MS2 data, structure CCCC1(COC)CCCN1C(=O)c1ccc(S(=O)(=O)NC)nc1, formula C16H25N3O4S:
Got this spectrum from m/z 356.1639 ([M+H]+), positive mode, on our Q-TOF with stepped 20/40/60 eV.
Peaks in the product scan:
324.139 (100) <C15H22N3O3S+>
135.056 (67) <C7H7N2O+>
356.165 (58) <C16H26N3O4S+>
109.102 (41) <C8H13+>
199.018 (39)
122.024 (11)
80.050 (9) <C5H6N+>
228.045 (8)
216.044 (8)
107.061 (5) <C6H7N2+>
105.021 (4) <C6H3NO+>
216.127 (4) <C13H16N2O+>
188.131 (4) <C12H16N2+>
81.070 (4) <C6H9+>
124.112 (3) <C8H14N+>
184.134 (2) <C10H18NO2+>
94.029 (2)
156.139 (2) <C9H18NO+>
201.034 (2)
Ion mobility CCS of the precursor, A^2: 187.3
